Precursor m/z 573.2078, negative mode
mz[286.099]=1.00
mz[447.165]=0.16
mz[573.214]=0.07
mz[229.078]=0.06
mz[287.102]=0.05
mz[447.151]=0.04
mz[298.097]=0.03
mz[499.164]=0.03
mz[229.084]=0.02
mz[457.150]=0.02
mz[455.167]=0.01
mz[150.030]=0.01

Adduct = [2M-H]-
Neutral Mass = 287.1070
Formula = C15H14FN3O2
Fragments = 229.078 C13H10FN2O-
Groups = amide; benzene ring; pyrimidine; aryl fluoride
Smiles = CNC(=O)c1cnc(C=Cc2ccc(F)c(C)c2)[nH]c1=O
Instrument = Bruker timsTOF Pro 2
Collision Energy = 40 eV
Ccs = 246.6
